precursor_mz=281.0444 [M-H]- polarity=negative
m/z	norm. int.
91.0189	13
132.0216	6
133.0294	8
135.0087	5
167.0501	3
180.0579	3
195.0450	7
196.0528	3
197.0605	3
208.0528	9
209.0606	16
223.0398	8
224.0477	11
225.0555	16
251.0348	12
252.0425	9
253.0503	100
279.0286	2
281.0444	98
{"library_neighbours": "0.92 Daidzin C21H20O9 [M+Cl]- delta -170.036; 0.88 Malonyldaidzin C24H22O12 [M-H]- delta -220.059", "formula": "C16H10O5", "name": "Pseudobaptigenin", "smiles": "c1(O)ccc2c(=O)c(-c3ccc4c(c3)OCO4)coc2c1", "reported_from": "Trifolium pratense, Spatholobus suberectus and 2 more", "instrument": "Orbitrap ID-X, MSn scans merged into one pseudo-MS2", "collision_energy": "merged NCE 20/40/45/60"}
